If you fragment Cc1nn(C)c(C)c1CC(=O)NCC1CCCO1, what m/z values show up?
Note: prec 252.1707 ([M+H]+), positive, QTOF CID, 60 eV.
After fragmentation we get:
Strong (>30%): 82.0653 123.0921
Weak (<5%): 67.0417 68.0494 80.0491 94.0653 109.0765
Ion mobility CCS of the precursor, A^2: 164.9
